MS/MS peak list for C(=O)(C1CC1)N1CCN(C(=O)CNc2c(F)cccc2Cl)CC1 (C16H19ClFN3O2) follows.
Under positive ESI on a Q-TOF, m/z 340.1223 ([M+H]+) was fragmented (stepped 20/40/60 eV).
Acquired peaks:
Major, above 30% of base peak: 158.017. Moderate, 5-30%: 340.123,254.039,226.043,155.119,111.000,102.034,95.030,87.092,69.034. Minor, below 5%: 272.097.
Ion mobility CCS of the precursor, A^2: 170.3
